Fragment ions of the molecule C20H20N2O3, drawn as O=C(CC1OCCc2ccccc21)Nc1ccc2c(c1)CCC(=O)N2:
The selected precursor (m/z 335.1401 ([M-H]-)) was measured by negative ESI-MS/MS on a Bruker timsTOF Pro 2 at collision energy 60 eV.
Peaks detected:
BIG PEAKS [> 30 %]: 160.064; 161.072 | MID-SIZE PEAKS [5–30 %]: 105.047; 133.041; 159.056 | SMALL PEAKS [≤ 5 %]: 143.063; 201.067
